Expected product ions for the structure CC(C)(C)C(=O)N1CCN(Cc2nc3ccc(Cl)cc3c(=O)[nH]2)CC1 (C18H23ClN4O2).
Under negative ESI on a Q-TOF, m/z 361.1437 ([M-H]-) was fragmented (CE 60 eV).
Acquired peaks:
STRONG (> 30 %): 192.0096
MEDIUM (5–30 %): 218.0126 [C10H5ClN3O-], 220.0281 [C10H7ClN3O-], 234.0442 [C11H9ClN3O-]
WEAK (≤ 5 %): 191.0022 [C9H4ClN2O-], 149.9991 [C7H3ClN2-], 197.0597, 177.9946 [C8H3ClN2O-], 203.9969 [C9H3ClN3O-], 205.0173 [C10H6ClN2O-], 232.0292 [C11H7ClN3O-]
CCS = 194.1
